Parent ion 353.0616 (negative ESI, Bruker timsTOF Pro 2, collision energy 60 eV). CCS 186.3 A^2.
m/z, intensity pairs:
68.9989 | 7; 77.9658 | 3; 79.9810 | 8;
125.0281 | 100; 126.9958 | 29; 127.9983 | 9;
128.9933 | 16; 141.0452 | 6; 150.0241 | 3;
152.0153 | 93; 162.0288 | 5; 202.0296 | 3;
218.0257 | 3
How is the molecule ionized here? [M-H]-
What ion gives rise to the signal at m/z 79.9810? H2NO2S-
Predicted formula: C15H15FN2O5S
What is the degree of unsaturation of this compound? 9
Candidate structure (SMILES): NS(=O)(=O)c1cc(C(=O)Nc2cc(F)ccc2OCC2CC2)co1
